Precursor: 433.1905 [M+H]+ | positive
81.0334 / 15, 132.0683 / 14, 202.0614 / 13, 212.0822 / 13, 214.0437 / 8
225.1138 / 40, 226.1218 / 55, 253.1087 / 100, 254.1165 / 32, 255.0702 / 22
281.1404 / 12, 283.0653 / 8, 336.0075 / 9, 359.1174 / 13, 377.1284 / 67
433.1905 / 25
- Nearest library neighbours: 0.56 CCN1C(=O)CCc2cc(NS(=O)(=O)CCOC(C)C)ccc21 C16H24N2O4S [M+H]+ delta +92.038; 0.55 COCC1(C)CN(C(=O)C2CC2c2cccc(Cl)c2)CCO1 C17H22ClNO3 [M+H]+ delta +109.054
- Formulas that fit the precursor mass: C21H28N4O4S (+0.2 ppm), C16H26ClF5N6 (+1.1 ppm), C22H24N8S (-2.9 ppm), C14H31ClFN6O4P (+3.5 ppm), C14H25FN10O3S (+3.8 ppm); 81 CHNOPSFCl formulas within 5 ppm
- Chemical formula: C21H28N4O4S
- Main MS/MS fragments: 377.1284 C17H21N4O4S+, 359.1174 C17H19N4O3S+, 255.0702 C13H11N4S+, 253.1087 C14H13N4O+, 225.1138 C13H13N4+
- What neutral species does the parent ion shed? C4H8 (butene) to 377.1284
- Detected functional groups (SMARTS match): sulfone, methoxy, benzene ring, pyridine, pyrazole
- Annotation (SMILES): COCCOc1cc2nccc(Nc3n[nH]c(C)c3C)c2cc1S(=O)(=O)C(C)(C)C
- Record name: RIP2 kinase inhibitor 2
- MS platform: Orbitrap ID-X, MSn scans merged into one pseudo-MS2
- Energy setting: NCE 20/30/40/60 merged
